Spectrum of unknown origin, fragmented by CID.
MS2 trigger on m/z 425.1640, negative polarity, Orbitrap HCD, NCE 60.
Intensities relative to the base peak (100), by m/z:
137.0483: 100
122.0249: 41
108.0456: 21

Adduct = [M+Cl]-
Formula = C24H26N2O3
Smiles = N(CCc1ccccc1)C(=O)Cn1cc(OCc2ccc(C)cc2)c(=O)cc1C
